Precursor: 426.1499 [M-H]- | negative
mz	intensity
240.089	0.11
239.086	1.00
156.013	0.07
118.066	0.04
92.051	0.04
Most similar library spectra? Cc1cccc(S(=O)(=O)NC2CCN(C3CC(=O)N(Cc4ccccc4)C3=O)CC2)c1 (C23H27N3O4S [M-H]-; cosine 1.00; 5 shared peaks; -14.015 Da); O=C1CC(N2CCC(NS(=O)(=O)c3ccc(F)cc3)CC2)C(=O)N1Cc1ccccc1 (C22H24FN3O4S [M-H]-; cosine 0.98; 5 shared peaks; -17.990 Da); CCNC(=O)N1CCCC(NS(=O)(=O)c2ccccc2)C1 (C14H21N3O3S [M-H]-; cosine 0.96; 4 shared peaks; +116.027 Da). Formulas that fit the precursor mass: C22H25N3O4S (+1.4 ppm), C25H21F4NO (+2.9 ppm), C19H33Cl2FNO2P (-9.0 ppm); 166 CHNOPSFCl formulas within 10 ppm. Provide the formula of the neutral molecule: C22H25N3O4S. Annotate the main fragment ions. 239.086 C11H15N2O2S-; 156.013 C6H6NO2S-; 118.066 C8H8N-; 92.051 C6H6N-. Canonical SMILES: c1ccccc1S(=O)(=O)NC1CCN(C2CC(=O)N(Cc3ccccc3)C2=O)CC1. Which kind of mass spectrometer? Bruker timsTOF Pro 2. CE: stepped 20/40/60 eV. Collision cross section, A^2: 202.4.
